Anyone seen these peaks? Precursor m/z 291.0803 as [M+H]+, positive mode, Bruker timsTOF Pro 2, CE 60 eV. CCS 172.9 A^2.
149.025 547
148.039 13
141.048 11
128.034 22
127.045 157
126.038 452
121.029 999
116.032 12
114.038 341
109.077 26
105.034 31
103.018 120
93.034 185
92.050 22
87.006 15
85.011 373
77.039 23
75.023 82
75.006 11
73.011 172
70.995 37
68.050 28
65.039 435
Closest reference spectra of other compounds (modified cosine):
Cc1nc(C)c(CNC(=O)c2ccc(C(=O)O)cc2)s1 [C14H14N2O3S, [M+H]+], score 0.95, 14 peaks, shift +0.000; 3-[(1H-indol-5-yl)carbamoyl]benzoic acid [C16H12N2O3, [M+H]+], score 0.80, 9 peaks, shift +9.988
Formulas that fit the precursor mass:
C6H16ClFN6O2S (+0.8 ppm), C12H8F2N6O (+0.9 ppm), C14H14N2O3S (+1.8 ppm), C12H19O4PS (-3.9 ppm), C10H14N2O8 (-6.9 ppm); 55 CHNOPSFCl formulas within 10 ppm
What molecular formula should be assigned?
C14H14N2O3S
Give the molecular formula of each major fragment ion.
149.025 C8H5O3+; 127.045 C6H9NS+; 126.038 C6H8NS+; 121.029 C7H5O2+; 114.038 C5H8NS+; 103.018 C7H3O+; 93.034 C6H5O+; 75.023 C6H3+
Predicted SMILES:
Cc1nc(C)c(CNC(=O)c2cccc(C(=O)O)c2)s1
Proposed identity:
3-{[(2,4-dimethyl-1,3-thiazol-5-yl)methyl]carbamoyl}benzoic acid
